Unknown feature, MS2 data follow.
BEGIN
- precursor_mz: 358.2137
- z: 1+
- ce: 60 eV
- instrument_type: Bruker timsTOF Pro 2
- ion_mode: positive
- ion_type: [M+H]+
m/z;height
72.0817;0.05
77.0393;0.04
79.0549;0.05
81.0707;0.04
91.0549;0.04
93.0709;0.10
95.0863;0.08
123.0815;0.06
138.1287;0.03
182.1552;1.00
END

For [M+H]+ the neutral molecule weighs 358.2137 - 1.0073 = 357.2064.
Considering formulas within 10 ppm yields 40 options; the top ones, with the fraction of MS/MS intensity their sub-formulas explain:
C17H28FN3O4 +0.1 ppm, 100%
C20H27N3O3 +3.3 ppm, 100%
C25H27NO -8.0 ppm, 100%
Both C20H27N3O3 and C25H27NO account for the product ions equally. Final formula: C20H27N3O3 (+3.3 ppm, RDBE 9).
How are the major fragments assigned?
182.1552 C11H20NO+, loss of C9H8N2O2
123.0815 C8H11O+, loss of C12H17N3O2
95.0863 C7H11+, loss of C13H17N3O3
93.0709 C7H9+, loss of C13H19N3O3
91.0549 C7H7+, loss of C13H21N3O3
81.0707 C6H9+, loss of C14H19N3O3
79.0549 C6H7+, loss of C14H21N3O3
77.0393 C6H5+, loss of C14H23N3O3; phenyl
72.0817 C4H10N+, loss of C16H18N2O3
Putative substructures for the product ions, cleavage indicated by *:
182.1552 *C(C)N1CCCC2(CCOCC2)C1
79.0549 *c1ccccc1*
77.0393 *c1ccccc1*
We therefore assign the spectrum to CC(C(=O)N1CC(=O)Nc2ccccc21)N1CCCC2(CCOCC2)C1, a compound of formula C20H27N3O3.
